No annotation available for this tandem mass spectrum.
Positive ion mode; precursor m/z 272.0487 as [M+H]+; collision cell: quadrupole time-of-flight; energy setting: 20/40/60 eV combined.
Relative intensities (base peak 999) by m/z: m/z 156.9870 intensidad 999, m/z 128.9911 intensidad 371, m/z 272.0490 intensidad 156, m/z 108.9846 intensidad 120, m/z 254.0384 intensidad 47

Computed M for [M+H]+: 272.0487 - 1.0073 = 271.0414
Note: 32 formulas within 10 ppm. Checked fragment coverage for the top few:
C12H11ClFNO3 +1.0 ppm, 100%
C11H11FNO4P +1.7 ppm, 100%
C8H12F2NO5P -2.6 ppm, 100%
C8H9F4N3OS +4.3 ppm, 100%
C10H10FN3O3S -4.7 ppm, 100%
Tied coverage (C12H11ClFNO3 / C11H11FNO4P). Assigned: C12H11ClFNO3 | +1.0 ppm | RDBE 7
How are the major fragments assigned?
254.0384 C12H10ClFNO2+, loss of water (H2O)
156.9870 C7H3ClFO+, loss of C5H9NO2
128.9911 C6H3ClF+, loss of C6H9NO3
Explained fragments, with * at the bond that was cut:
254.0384 *C(=O)C1CCN(C(=O)c2cccc(F)c2Cl)C1
156.9870 *C(=O)c1cccc(F)c1Cl
128.9911 *c1cccc(F)c1Cl
Structure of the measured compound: 1-(2-chloro-3-fluorobenzoyl)pyrrolidine-3-carboxylic acid, C12H11ClFNO3, O=C(O)C1CCN(C(=O)c2cccc(F)c2Cl)C1.
WARNING: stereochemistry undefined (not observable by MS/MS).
